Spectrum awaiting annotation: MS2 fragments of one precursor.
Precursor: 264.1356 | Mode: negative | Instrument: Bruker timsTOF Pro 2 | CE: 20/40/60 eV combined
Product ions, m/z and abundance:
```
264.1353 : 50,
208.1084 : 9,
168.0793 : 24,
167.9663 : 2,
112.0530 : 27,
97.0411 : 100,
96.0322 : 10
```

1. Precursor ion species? [M-H]-
2. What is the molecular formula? C13H19N3O3
3. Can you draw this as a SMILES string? c1(C)cc(NC(=O)CN(C)C(=O)C2CCCC2)no1
